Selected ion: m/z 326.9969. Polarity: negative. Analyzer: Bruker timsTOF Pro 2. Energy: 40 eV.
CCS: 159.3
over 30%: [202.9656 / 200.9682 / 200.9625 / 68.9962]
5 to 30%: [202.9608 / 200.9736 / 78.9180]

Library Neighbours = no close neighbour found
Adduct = [M-H]-
Formula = C10H12BrF3N2O2
Fragments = 78.9180 Br-; 68.9962 CF3-
Rdbe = 4
Groups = amide, alcohol, trifluoromethyl, aryl bromide
Smiles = Cn1cc(Br)cc1C(=O)NCCC(O)C(F)(F)F
Name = 4-bromo-1-methyl-N-(4,4,4-trifluoro-3-hydroxybutyl)-1H-pyrrole-2-carboxamide
